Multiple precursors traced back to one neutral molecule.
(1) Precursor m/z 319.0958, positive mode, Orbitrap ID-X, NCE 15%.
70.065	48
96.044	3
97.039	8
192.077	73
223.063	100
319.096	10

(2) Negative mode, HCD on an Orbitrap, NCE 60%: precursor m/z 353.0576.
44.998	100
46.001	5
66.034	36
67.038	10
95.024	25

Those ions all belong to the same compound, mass 318.0885 from 319.0958 as [M+H]+; 318.0882 from 353.0576 as [M+Cl]-.
1. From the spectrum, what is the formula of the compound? C15H15ClN4O2
2. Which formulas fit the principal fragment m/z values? from the [M+Cl]- precursor, 66.034 C4H4N-
3. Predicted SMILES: c1cc(NC(=O)N2CCC(Oc3ccncn3)C2)ccc1Cl
